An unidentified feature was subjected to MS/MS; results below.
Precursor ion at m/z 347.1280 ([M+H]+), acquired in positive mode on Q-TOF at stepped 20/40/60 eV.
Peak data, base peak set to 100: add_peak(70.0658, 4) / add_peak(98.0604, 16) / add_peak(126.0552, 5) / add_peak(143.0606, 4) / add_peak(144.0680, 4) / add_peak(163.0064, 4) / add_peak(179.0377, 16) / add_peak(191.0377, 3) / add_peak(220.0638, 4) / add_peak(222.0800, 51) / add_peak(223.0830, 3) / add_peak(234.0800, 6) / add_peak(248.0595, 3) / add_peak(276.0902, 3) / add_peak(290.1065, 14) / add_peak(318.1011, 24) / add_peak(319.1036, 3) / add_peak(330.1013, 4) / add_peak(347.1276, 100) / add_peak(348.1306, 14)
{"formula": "C17H19ClN4O2", "smiles": "N#Cc1ccc(N2CCN(C(=O)C3CCC(=O)NC3)CC2)c(Cl)c1"}
